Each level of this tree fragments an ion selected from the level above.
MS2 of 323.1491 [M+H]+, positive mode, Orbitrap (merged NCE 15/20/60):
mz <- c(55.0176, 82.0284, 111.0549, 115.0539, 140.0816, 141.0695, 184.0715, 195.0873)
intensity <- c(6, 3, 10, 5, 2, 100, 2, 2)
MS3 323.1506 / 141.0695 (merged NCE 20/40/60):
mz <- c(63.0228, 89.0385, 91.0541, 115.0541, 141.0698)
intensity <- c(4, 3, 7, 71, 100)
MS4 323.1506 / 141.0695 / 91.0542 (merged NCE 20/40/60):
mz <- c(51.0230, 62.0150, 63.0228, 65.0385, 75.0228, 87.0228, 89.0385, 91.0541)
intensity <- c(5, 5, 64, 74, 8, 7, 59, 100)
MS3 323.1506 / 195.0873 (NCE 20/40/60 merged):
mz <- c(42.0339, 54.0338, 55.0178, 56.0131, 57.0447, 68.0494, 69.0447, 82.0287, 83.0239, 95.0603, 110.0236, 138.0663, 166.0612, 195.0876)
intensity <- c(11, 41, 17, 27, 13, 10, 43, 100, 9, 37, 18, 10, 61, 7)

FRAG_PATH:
C18H19N4O2+, minus C7H10N4O2 gives C11H9+, minus C4H2 gives C7H7+
C18H19N4O2+, minus C10H8 gives C8H11N4O2+
formula: C18H18N4O2
smiles: Cc1noc(C2CN(C(=O)NCc3cccc4ccccc34)C2)n1
